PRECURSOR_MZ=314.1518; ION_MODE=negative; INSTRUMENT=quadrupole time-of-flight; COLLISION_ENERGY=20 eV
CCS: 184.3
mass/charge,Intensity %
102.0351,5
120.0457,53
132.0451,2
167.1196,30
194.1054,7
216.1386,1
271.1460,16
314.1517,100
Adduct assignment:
[M-H]-
Which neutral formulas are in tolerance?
C14H22FN3O4 (-1.1 ppm), C17H21N3O3 (+2.5 ppm), C17H21F4N (-6.1 ppm); 33 CHNOPSFCl formulas within 10 ppm
Composition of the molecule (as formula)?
C17H21N3O3
Give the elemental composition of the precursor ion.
C17H20N3O3-
Please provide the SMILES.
O=C(COc1nnc(-c2ccccc2)o1)NC1CCCCCC1
